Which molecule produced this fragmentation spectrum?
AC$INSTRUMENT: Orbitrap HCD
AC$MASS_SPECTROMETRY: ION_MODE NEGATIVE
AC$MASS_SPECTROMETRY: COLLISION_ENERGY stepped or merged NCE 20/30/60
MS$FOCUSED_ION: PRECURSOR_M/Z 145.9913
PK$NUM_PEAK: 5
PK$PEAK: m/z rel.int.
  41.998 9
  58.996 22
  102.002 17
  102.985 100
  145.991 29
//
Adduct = [M-H]-
Formula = C4H5NO3S
Smiles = O=C1NC(C(=O)O)CS1
Name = Procysteine
